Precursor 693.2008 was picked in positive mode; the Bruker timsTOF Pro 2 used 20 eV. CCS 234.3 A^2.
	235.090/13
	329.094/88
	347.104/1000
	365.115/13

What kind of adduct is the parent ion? [2M+H]+
Determine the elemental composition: C17H15FN2O5
Rings/DBs: 11
